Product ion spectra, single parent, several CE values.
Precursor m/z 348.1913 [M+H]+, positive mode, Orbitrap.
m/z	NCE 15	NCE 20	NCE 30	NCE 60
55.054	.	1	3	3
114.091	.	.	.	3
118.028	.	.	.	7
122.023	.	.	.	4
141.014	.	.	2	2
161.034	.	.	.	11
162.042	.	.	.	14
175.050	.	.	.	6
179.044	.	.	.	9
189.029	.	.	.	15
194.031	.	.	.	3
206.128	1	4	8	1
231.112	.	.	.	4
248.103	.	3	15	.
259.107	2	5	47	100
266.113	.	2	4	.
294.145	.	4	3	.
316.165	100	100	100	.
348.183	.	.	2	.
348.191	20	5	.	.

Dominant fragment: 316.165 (C17H22N3O3+) at low energy, 259.107 (C14H15N2O3+) at high energy.
Which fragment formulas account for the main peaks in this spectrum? 316.165 C17H22N3O3+, 259.107 C14H15N2O3+, 248.103 C12H14N3O3+, 189.029 C9H5N2O3+, 162.042 C8H6N2O2+, 161.034 C8H5N2O2+
Molecular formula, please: C18H25N3O4
Top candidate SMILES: CCCCCn1c(=O)[nH]c2cc(C(=O)NCCCOC)ccc2c1=O
Which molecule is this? N-(3-methoxypropyl)-2,4-dioxo-3-pentyl-1,2,3,4-tetrahydroquinazoline-7-carboxamide
